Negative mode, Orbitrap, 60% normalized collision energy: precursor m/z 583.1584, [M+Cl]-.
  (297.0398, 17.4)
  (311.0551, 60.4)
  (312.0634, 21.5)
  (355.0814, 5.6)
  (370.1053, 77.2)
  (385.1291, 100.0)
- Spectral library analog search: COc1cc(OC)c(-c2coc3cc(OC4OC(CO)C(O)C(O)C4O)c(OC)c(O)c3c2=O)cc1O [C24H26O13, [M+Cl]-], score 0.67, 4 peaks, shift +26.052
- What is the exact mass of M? 548.1894
- What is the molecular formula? C27H32O12
- Chemical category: Phenylpropanoids and polyketides / Flavonoids
- SMILES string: COc1ccc(-c2oc3c(CCC(C)(C)O)c(OC4OC(CO)C(O)C(O)C4O)cc(O)c3c(=O)c2O)cc1
- Which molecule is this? Maohuoside A
